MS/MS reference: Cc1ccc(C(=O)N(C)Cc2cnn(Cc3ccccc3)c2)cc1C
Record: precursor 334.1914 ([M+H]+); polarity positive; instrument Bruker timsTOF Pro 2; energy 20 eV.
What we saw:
30-100%: 91.054, 133.065, 171.093, 334.192
5-30%: 254.155
CCS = 192.5
